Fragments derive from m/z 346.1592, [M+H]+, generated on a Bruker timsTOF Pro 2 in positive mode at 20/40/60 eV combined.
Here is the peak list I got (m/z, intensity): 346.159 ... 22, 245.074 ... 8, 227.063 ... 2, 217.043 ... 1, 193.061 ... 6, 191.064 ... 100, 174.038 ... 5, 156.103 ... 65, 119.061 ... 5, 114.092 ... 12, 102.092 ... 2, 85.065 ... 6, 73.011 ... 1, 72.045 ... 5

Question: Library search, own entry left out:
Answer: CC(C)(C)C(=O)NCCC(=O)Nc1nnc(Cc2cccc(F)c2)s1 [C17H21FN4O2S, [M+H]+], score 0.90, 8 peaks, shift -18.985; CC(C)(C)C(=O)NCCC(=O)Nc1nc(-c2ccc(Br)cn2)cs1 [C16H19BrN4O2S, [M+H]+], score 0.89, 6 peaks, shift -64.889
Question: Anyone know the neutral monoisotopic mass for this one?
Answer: 345.1511
Question: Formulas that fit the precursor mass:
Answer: C26H19N (+0.5 ppm), C18H23N3O2S (+2.4 ppm), C14H27Cl2F2N3 (-8.9 ppm); 58 CHNOPSFCl formulas within 10 ppm
Question: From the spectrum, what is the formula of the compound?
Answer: C18H23N3O2S
Question: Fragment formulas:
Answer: 191.064 C10H11N2S+; 156.103 C8H14NO2+; 114.092 C6H12NO+
Question: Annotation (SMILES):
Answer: Cc1csc(-c2cccc(NC(=O)CCNC(=O)C(C)(C)C)c2)n1
